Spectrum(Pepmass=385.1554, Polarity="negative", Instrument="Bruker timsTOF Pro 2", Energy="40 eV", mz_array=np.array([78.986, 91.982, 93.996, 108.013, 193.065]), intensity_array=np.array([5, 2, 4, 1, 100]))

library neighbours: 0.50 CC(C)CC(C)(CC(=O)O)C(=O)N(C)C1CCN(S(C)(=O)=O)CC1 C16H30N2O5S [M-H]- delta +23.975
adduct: [M-H]-
formula: C16H26N4O5S
precursor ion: C16H25N4O5S-
smiles: O1CCN(C(=O)Nc2cc(C)cnc2OC(C)C)C(CNS(C)(=O)=O)C1
